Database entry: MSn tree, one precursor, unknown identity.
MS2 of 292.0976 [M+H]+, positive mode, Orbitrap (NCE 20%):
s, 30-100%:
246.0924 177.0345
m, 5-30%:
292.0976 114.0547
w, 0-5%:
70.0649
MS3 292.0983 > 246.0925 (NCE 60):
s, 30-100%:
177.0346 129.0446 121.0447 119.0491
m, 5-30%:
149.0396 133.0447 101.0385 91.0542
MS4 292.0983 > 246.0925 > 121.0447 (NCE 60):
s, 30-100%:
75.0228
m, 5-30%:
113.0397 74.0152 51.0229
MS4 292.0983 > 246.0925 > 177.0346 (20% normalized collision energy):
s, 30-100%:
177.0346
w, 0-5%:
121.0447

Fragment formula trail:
C15H15FNO4+ -(CH2O2)-> C14H13FNO2+ -(C6H7NO2)-> C8H6F+
C15H15FNO4+ -(CH2O2)-> C14H13FNO2+ -(C4H7N)-> C10H6FO2+
What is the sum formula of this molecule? C15H14FNO4. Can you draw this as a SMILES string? C1CCC(C(=O)O)N1C(=O)c1oc2c(F)cccc2c1C.
